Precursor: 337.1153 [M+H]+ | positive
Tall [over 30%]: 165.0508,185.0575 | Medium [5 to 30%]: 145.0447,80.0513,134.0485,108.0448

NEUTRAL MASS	336.1086
FORMULA	C17H15F3N2O2
FRAGMENTS	185.0575 C10H8F3+; 165.0508 C10H7F2+; 145.0447 C10H6F+; 108.0448 C6H6NO+
SMILES	O=C(NC1(C(F)(F)F)CCc2ccccc21)c1cc(C2CC2)no1
INSTRUMENT	Bruker timsTOF Pro 2
COLLISION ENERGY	40 eV
CCS	256.5
